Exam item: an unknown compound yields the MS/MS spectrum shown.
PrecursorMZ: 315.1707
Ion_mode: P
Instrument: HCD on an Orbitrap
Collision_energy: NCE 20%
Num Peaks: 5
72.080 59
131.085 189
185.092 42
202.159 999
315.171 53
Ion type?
[M+H]+
Enter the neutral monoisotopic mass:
314.1630
Write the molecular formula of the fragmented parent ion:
C18H23N2O3+
What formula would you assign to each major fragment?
202.159 C14H20N+; 185.092 C8H13N2O3+; 131.085 C10H11+; 72.080 C4H10N+
What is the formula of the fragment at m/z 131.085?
C10H11+
Determine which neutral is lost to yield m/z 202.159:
C4H3NO3
Give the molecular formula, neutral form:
C18H22N2O3
Unsaturation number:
9
Anyone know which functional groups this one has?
carboxylic acid, tertiary amine, benzene ring
Putative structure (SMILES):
CCCN(Cc1nc(C(=O)O)co1)C1CCc2ccccc2C1
Record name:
2-{[propyl(1,2,3,4-tetrahydronaphthalen-2-yl)amino]methyl}-1,3-oxazole-4-carboxylic acid
